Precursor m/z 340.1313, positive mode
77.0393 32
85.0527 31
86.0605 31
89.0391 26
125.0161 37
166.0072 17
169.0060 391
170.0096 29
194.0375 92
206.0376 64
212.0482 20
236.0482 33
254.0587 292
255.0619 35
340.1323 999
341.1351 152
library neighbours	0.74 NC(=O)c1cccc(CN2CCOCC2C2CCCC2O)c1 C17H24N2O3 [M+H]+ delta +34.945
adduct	[M+H]+
formula	C17H22ClNO4
precursor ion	C17H23ClNO4+
fragments	254.0587 C12H13ClNO3+, 194.0375 C10H9ClNO+, 169.0060 C8H6ClO2+
diagnostic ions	125.0161 = chlorobenzyl; 77.0393 = phenyl
smiles	O=C(O)c1cccc(Cl)c1CN1CCOCC1CC1CCCO1
instrument	Bruker timsTOF Pro 2
collision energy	20/40/60 eV combined
ccs	167.6
